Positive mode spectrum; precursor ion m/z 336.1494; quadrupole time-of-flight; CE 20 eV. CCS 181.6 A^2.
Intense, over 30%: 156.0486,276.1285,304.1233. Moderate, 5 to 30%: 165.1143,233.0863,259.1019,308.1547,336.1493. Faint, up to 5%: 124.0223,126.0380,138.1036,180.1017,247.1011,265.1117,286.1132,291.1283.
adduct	[M+H]+
formula	C15H21N5O2S
smiles	COC(C)c1nc(CN2CCN(c3cnn(C)c3)C(=O)C2)cs1
name	4-{[2-(1-methoxyethyl)-1,3-thiazol-4-yl]methyl}-1-(1-methyl-1H-pyrazol-4-yl)piperazin-2-one
